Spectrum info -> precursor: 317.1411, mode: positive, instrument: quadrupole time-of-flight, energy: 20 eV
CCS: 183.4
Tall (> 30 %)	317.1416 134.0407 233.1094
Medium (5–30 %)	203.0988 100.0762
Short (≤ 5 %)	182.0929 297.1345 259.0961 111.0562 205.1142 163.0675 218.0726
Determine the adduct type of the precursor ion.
[M+H]+
Deduce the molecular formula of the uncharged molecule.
C16H17FN4O2
Translate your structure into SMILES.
Cc1noc(C2CN(Cc3ccc(F)c(C#N)c3)CC(C)O2)n1
